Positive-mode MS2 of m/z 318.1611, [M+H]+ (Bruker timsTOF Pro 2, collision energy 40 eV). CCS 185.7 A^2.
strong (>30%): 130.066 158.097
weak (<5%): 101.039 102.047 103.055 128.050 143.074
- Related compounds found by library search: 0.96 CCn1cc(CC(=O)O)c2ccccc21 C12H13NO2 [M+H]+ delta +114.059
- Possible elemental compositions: C12H21ClFN7 (+2.3 ppm), C20H19N3O (+3.2 ppm), C9H21F2N5O5 (+8.7 ppm); 29 CHNOPSFCl formulas within 10 ppm
- Composition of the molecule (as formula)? C20H19N3O
- Precursor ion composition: C20H20N3O+
- Major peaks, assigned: 158.097 C11H12N+; 130.066 C9H8N+; 103.055 C8H7+
- Deduced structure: C#Cc1cccc(N(CC)Cc2nnc(-c3ccc(C)cc3)o2)c1
